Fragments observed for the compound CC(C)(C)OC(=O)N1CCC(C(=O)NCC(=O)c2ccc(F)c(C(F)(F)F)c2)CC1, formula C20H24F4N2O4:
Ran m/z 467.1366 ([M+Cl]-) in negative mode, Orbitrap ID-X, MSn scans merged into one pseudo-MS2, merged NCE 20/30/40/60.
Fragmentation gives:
41.9984[12] <CNO->
163.0176[90] <C7H3F4->
167.0825[28] <C8H11N2O2->
173.0219[4] <C8H4F3O->
180.0265[18] <C9H4F2NO->
200.0328[12] <C9H5F3NO->
218.0233[4] <C9H4F4NO->
220.0390[82] <C9H6F4NO->
247.0259[4]
267.1348[4] <C13H19N2O4->
303.1126[4] <C14H15F4N2O->
304.0968[12] <C14H14F4NO2->
313.0970[8] <C15H13F4N2O->
331.1074[80] <C15H15F4N2O2->
431.1597[100] <C20H23F4N2O4->
467.1370[9]
